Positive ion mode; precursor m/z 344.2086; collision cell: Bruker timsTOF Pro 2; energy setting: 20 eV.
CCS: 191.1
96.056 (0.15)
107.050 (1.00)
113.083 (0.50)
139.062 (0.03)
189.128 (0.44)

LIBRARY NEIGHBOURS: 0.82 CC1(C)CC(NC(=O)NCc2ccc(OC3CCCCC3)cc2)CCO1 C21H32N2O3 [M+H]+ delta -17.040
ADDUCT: [M+H]+
NEUTRAL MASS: 343.2008
FORMULA: C18H25N5O2
SMILES: CC(NC(=O)NCc1ccc(OC2CCCCC2)cc1)c1nc[nH]n1
